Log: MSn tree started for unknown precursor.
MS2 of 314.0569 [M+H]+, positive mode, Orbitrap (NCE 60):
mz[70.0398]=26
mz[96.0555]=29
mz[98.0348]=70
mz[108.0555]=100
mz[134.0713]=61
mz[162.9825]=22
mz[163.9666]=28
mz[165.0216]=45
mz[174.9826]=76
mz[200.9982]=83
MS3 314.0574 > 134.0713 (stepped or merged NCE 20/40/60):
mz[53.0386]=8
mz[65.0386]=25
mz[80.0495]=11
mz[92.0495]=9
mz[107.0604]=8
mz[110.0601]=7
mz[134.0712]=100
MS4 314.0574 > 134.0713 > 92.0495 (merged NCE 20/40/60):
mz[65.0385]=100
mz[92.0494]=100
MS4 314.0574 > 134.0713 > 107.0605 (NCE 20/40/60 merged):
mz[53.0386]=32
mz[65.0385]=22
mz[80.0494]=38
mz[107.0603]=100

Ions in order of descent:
C12H14Cl2N5O+ -(C5H6Cl2N2O)-> C7H8N3+ -(CH2N2)-> C6H6N+
C12H14Cl2N5O+ -(C5H6Cl2N2O)-> C7H8N3+ -(CHN)-> C6H7N2+
Best-fit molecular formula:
C12H13Cl2N5O
Structure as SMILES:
Clc1cnc(NCC2CCC(c3ncn[nH]3)O2)c(Cl)c1
